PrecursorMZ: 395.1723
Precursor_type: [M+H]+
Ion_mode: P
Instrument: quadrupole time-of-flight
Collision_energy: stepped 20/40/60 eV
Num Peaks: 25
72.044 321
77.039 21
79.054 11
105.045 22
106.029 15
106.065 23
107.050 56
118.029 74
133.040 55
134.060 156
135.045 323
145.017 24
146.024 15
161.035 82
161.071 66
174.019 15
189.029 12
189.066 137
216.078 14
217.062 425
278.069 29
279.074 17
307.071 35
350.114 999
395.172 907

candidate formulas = C15H28Cl2N6O2 (-0.1 ppm), C21H22N4O4 (+2.3 ppm), C19H24F2N4OS (+2.9 ppm), C12H29Cl2FN6O3 (-3.0 ppm), C13H29F3N4O2S2 (-8.6 ppm); 118 CHNOPSFCl formulas within 10 ppm
formula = C21H22N4O4
smiles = CCn1c(=O)[nH]c2cc(C(=O)Nc3ccc(C(=O)N(C)C)c(C)c3)ccc2c1=O
